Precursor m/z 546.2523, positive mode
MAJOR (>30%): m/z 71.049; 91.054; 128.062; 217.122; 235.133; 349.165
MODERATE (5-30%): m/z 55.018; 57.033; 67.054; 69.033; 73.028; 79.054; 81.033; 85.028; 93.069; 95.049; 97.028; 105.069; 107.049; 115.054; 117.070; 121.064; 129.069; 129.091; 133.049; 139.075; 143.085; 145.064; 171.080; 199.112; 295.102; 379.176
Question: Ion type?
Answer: [M+NH4]+
Question: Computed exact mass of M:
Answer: 528.2207
Question: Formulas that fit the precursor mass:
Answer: C16H37N10O4PS2 (+1.2 ppm), C17H37FN2O15 (+1.3 ppm), C26H35ClF2N2O5 (-3.4 ppm), C25H36O12 (-4.2 ppm), C20H33N8O7P (-4.7 ppm); 192 CHNOPSFCl formulas within 5 ppm
Question: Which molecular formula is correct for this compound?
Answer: C25H36O12
Question: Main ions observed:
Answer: 235.133 C14H19O3+, 217.122 C14H17O2+, 71.049 C4H7O+
Question: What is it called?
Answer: Coreoside b
Question: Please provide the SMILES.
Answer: C(=CC#CC#CC=CCO)CCC(CCO)OC1OC(CO)C(O)C(O)C1OC1OCC(O)C(O)C1O
Question: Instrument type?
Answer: Orbitrap ID-X
Question: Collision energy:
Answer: merged NCE 15/20/60
